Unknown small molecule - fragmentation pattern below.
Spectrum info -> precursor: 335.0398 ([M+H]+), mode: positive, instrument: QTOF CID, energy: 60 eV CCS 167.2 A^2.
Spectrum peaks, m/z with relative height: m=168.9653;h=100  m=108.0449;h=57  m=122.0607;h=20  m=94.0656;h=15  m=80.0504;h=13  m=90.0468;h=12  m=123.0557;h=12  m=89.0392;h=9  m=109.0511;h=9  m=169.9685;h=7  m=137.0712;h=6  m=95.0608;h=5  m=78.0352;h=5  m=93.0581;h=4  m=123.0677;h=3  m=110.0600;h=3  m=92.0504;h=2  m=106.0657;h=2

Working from [M+H]+: M = 335.0398 - 1.0073 = 334.0325 Da.
The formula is C15H15BrN2O2 (+2.5 ppm, RDBE 9).
Diagnostic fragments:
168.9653 C7H6Br+, loss of C8H10N2O2
122.0607 C7H8NO+, loss of C8H8BrNO
108.0449 C6H6NO+, loss of C9H10BrNO
94.0656 C6H8N+, loss of C9H8BrNO2
80.0504 C5H6N+, loss of C10H10BrNO2
The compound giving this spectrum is 2-(2-bromophenyl)-N-[(6-methoxypyridin-3-yl)methyl]acetamide, C15H15BrN2O2, SMILES COc1ccc(CNC(=O)Cc2ccccc2Br)cn1.
